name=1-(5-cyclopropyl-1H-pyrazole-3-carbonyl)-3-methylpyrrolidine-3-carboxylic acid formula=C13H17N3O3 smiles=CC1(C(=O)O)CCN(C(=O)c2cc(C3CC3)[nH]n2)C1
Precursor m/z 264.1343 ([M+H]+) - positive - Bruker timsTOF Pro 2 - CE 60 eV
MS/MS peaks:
        #   Ion m/z Rel. Int.
-----------------------------
        1    77.039       100
        2    79.018         4
        3    80.050         6
        4    84.081        13
        5   135.056        59
CCS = 160.9
